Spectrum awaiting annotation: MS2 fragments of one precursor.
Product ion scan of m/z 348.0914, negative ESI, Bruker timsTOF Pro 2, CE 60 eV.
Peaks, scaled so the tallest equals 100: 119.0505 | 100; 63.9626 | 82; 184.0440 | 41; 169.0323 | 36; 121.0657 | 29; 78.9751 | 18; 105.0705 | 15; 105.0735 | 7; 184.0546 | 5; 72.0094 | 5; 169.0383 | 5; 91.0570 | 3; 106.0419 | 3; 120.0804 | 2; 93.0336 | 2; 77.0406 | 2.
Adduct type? [M-H]-. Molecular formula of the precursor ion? C17H18NO5S-. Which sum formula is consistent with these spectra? C17H19NO5S. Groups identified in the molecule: carboxylic acid; phenol; sulfonamide; benzene ring. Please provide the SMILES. CCc1ccccc1S(=O)(=O)NC(Cc1ccc(O)cc1)C(=O)O.
